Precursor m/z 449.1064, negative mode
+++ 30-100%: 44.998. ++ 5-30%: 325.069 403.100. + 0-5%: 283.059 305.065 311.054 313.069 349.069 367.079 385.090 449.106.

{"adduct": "[M+HCOO]-", "formula": "C21H21FO5S", "neutral_losses": "CH2O2 (formic acid from the adduct) to 403.100", "class": "Organic oxygen compounds > Organooxygen compounds > Carbohydrates and carbohydrate conjugates", "smiles": "OCC1OC(c2ccc(F)c(Cc3cc4ccccc4s3)c2)C(O)C(O)C1O", "name": "Ipragliflozin", "instrument": "Orbitrap ID-X", "collision_energy": "20% (normalized)"}
